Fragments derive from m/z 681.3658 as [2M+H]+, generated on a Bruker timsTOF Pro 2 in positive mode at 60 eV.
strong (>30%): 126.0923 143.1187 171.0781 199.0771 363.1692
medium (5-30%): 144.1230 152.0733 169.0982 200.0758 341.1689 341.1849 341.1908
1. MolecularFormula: C20H24N2O3
2. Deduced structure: C1CN(C(=O)Cc2coc3cc4c(cc23)CCC4)CCC1CC(N)=O
